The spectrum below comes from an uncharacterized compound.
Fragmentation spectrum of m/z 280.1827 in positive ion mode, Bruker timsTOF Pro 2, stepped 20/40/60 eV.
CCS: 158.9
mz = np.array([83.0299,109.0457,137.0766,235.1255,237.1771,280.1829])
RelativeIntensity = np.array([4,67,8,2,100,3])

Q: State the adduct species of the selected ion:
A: [M+H]+
Q: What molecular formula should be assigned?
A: C15H22FN3O
Q: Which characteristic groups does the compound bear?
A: tertiary amine, urea, benzene ring, aryl fluoride
Q: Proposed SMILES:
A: CC(CN1CCCN(C(N)=O)CC1)c1ccc(F)cc1
